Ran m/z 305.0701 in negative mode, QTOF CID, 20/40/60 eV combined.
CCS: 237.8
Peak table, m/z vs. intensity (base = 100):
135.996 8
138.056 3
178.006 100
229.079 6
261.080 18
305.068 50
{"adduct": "[M-H]-", "neutral_mass": "306.0771", "fragments": "261.080 C14H14ClN2O-; 178.006 C9H5ClNO-", "neutral_losses": "CO2 (carbon dioxide) to 261.080", "formula": "C15H15ClN2O3", "rdbe": "9", "smiles": "O=C(O)C1CCCN1Cc1ncc(-c2cccc(Cl)c2)o1"}
